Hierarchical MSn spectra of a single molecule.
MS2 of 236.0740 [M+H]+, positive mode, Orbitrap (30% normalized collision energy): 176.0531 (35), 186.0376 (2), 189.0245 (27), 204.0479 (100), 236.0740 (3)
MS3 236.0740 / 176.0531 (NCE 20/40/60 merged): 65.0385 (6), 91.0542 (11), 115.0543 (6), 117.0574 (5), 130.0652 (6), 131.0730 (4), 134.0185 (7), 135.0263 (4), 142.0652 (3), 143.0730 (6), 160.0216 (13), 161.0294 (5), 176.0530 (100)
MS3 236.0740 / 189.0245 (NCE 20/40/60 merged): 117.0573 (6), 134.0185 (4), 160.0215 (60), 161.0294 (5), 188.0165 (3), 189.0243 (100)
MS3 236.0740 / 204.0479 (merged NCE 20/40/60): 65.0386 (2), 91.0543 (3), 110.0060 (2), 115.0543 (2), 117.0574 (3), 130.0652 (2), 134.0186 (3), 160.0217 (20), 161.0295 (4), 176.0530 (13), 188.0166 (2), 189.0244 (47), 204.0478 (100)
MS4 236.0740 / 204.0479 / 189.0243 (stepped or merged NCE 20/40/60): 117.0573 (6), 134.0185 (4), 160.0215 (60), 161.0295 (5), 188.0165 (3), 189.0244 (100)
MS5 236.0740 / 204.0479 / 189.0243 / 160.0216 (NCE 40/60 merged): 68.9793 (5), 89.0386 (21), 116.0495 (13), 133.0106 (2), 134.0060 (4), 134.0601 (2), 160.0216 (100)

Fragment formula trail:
C12H14NO2S+, minus C2H4O2 gives C10H10NS+
C12H14NO2S+, minus C2H7O gives C10H7NOS+
C12H14NO2S+, minus CH4O gives C11H10NOS+, minus CH3 gives C10H7NOS+, minus CHO gives C9H6NS+
{"formula": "C12H13NO2S", "smiles": "COC(=O)c1sccc1-n1c(C)ccc1C"}
